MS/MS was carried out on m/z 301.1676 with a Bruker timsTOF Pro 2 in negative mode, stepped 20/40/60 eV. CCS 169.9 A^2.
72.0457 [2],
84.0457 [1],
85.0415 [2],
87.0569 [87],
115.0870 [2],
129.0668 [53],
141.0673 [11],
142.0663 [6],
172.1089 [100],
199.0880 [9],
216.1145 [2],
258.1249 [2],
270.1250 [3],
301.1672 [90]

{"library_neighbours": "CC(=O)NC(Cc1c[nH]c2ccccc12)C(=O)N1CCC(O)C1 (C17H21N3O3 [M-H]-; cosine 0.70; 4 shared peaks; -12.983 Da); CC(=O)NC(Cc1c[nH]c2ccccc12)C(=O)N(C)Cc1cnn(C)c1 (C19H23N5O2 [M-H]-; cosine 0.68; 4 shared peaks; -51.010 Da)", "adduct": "[M-H]-", "candidate_formulas": "C16H22N4O2 (+2.0 ppm), C14H27N2O3P (-3.5 ppm), C15H27ClN2O2 (-4.1 ppm), C11H22F4N4O (+6.3 ppm); 15 CHNOPSFCl formulas within 10 ppm", "formula": "C16H22N4O2", "precursor_ion": "C16H21N4O2-", "fragments": "172.1089 C7H14N3O2-; 129.0668 C5H9N2O2-; 87.0569 C3H7N2O-", "smiles": "CNCCC(=O)NC(Cc1c[nH]c2ccccc12)C(=O)NC"}
